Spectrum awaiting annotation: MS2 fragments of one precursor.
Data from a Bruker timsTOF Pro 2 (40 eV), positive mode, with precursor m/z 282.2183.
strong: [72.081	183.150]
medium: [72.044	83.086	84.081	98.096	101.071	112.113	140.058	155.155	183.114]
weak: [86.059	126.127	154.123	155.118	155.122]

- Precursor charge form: [M+H]+
- Composition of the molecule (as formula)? C15H27N3O2
- Top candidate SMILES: CC(C)C(N)C(=O)N1CCN(CC2CCCC2)C(=O)C1
